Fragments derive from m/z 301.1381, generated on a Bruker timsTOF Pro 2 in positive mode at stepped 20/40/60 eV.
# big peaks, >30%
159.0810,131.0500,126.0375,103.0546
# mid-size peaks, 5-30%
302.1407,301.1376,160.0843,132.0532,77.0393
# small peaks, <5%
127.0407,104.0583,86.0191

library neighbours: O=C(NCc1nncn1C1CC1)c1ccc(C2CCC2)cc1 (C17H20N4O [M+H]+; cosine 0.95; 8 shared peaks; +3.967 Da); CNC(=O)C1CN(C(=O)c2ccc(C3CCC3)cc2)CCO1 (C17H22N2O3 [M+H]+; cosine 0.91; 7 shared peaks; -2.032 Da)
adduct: [M+H]+
formula: C17H20N2OS
groups: amide, benzene ring, thiazole
smiles: Cc1nc(CNC(=O)c2ccc(C3CCC3)cc2)sc1C
